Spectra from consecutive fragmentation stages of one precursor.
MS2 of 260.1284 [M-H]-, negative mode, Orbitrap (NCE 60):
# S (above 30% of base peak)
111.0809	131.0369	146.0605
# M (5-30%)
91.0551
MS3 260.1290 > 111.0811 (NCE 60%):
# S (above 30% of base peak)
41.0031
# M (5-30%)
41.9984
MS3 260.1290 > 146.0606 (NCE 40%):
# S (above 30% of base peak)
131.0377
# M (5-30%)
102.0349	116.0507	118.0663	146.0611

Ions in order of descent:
C15H18NO3- -(C8H7NO2)-> C7H11O-
C15H18NO3- -(C6H10O2)-> C9H8NO-
Formula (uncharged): C15H19NO3
Propose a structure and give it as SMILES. CN(CC(=O)O)C(=O)C1(c2ccccc2)CCCC1
Assigned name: 2-[N-methyl-1-(1-phenylcyclopentyl)formamido]acetic acid
